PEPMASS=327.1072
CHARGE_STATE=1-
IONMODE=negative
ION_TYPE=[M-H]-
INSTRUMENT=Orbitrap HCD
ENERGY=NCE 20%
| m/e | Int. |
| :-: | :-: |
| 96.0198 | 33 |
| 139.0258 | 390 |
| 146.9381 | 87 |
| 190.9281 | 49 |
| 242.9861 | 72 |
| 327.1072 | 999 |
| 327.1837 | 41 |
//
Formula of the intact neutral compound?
C14H15F3N4O2
Connectivity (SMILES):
N(Cc1n[nH]c(=O)[nH]1)C(=O)C(C)(C)c1cccc(C(F)(F)F)c1
